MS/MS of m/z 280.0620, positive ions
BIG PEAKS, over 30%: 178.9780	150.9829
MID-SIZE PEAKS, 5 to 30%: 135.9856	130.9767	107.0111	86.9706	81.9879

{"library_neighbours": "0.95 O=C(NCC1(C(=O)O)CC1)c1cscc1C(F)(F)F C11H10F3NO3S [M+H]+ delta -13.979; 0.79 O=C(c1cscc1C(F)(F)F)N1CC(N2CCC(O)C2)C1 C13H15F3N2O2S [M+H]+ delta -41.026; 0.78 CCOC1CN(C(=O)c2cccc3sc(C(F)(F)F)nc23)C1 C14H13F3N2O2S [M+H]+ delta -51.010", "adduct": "[M+H]+", "formula": "C11H12F3NO2S", "smiles": "O=C(c1cscc1C(F)(F)F)N1CC(CCO)C1", "instrument": "Bruker timsTOF Pro 2", "collision_energy": "60 eV", "ccs": "152.9"}
